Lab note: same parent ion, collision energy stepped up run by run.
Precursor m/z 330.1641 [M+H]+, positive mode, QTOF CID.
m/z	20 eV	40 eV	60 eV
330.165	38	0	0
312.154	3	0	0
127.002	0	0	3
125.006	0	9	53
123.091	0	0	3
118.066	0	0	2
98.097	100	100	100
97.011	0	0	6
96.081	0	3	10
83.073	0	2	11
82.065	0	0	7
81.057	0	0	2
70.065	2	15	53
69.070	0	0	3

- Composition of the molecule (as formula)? C18H23N3OS
- SMILES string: Cc1ccc(C(=O)Nc2ccccc2NC2CCN(C)CC2)s1
